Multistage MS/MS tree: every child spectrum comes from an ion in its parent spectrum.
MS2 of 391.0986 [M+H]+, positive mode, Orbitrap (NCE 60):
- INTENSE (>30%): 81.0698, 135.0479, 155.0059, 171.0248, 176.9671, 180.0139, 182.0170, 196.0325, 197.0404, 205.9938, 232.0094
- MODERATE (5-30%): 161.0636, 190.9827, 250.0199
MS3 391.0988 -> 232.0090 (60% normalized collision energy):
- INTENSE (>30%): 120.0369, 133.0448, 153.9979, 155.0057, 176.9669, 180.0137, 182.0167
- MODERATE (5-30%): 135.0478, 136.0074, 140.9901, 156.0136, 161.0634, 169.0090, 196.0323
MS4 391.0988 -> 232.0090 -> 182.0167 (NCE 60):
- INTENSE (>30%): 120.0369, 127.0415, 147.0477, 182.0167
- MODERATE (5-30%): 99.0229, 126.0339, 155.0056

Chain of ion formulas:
C17H22Cl2FN2O3+ -(C7H13NO3)-> C10H9Cl2FN+ -(CH3Cl)-> C9H6ClFN+
{"formula": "C17H21Cl2FN2O3", "smiles": "O=C(NC1CCC(O)CC1)N1CCOC(c2cc(F)c(Cl)cc2Cl)C1"}
